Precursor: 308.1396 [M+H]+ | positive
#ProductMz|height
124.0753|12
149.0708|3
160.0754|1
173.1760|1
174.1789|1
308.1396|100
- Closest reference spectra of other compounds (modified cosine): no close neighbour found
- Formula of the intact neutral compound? C18H17N3O2
- Which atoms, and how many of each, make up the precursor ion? C18H18N3O2+
- Moieties: amide, benzene ring, pyridine
- SMILES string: Cc1ccc(-c2ocnc2C(=O)Nc2cc(C)nc(C)c2)cc1
- Instrument: Orbitrap ID-X
- Energy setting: 20% (normalized)
